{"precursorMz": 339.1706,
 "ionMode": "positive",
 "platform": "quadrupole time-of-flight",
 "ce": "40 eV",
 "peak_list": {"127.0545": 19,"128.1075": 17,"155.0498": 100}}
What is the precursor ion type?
[M+H]+
neutral_monoisotopic_mass:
338.1630
Formula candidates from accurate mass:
C20H22N2O3 (+0.8 ppm), C16H26F3O2P (+3.2 ppm), C17H29ClF2S (-3.9 ppm), C18H21F3N2O (+8.1 ppm); 45 CHNOPSFCl formulas within 10 ppm
State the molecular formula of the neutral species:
C20H22N2O3
Deduce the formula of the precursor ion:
C20H23N2O3+
Annotated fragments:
155.0498 C11H7O+, 128.1075 C7H14NO+, 127.0545 C10H7+
Proposed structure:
O=C(NCC(=O)N1CCOCC12CCC2)c1ccc2ccccc2c1
Chemical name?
N-(2-{8-oxa-5-azaspiro[3.5]nonan-5-yl}-2-oxoethyl)naphthalene-2-carboxamide
